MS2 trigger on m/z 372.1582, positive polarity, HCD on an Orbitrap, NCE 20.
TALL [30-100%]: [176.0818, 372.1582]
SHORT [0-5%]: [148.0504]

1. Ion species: [M+H]+
2. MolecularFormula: C19H22ClN5O
3. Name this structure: trazodone
4. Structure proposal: C1CN(c2cccc(Cl)c2)CCN1CCCn1nc2ccccn2c1=O
